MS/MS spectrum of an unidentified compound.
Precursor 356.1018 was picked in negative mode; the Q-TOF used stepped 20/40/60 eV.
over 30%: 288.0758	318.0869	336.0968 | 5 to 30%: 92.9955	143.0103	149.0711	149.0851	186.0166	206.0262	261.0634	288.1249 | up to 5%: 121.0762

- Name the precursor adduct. [M-H]-
- Which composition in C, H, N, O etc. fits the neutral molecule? C16H15F4N3O2
- Best-matching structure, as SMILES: Cc1c[nH]c(C2(NC(=O)c3cc(C(F)(F)F)ccc3F)CCOC2)n1
